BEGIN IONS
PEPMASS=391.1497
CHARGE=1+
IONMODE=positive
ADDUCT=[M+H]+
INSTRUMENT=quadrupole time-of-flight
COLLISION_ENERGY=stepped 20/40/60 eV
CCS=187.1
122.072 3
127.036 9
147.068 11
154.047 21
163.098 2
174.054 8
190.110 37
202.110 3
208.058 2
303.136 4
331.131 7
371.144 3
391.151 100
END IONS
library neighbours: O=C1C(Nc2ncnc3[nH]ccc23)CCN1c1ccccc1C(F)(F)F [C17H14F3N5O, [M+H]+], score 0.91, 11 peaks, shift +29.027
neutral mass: 390.1416
formula: C18H17F3N6O
name: 3-({1,6-dimethyl-1H-pyrazolo[3,4-d]pyrimidin-4-yl}amino)-1-[2-(trifluoromethyl)phenyl]pyrrolidin-2-one
smiles: C1CN(c2ccccc2C(F)(F)F)C(=O)C1Nc1nc(C)nc2c1cnn2C
